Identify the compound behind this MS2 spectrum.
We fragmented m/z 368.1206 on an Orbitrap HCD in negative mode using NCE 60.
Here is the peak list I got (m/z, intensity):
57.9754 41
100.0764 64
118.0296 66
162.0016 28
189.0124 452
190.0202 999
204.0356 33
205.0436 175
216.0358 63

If [M+Cl]- is correct, the neutral compound is 368.1206 - 34.9694 = 333.1512 Da.
Formula: C17H23N3O2S, +0.3 ppm, RDBE 8 (one of 25 candidates at 5 ppm).
Interpreting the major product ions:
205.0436 C10H9N2OS-, loss of C7H14ClNO
189.0124 C9H5N2OS-, loss of C8H18ClNO
100.0764 C5H10NO-, loss of C12H13ClN2OS
Fragment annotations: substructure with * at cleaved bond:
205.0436 *Sc1ncc(-c2ccc(OC)cc2)[nH]1
189.0124 *Oc1ccc(-c2cnc(S*)[nH]2)cc1
100.0764 *NC(=O)C(C)(C)C
The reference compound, COc1ccc(-c2cnc(SCCNC(=O)C(C)(C)C)[nH]2)cc1, has the formula C17H23N3O2S.
